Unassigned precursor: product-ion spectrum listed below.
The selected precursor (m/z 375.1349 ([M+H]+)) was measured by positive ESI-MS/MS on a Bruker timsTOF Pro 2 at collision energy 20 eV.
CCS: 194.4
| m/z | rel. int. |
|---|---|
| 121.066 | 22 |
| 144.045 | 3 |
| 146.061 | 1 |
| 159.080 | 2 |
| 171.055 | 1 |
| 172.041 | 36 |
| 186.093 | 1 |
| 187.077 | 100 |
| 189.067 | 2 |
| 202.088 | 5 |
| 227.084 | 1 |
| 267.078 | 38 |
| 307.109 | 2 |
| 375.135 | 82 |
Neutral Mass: 374.1267
Precursor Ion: C22H19N2O4+
Fragments: 267.078 C15H11N2O3+, 202.088 C12H12NO2+, 187.077 C12H11O2+, 172.041 C10H6NO2+, 121.066 C8H9O+
Formula: C22H18N2O4
Rdbe: 15
Groups: amide; phenol; methoxy; benzene ring; pyridine; furan
Smiles: COc1ccc(C(NC(=O)c2cc(O)nc3ccccc23)c2ccco2)cc1
